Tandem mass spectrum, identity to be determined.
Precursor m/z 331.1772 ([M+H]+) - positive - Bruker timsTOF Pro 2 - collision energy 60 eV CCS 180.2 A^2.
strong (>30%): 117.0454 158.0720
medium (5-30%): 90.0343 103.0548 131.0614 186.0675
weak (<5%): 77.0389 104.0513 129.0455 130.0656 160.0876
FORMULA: C17H22N4O3
GROUPS: ester, amide, methoxy, benzene ring
SMILES: COC(=O)CCN(C(=O)c1cccc(-c2n[nH]c(C)n2)c1)C(C)C
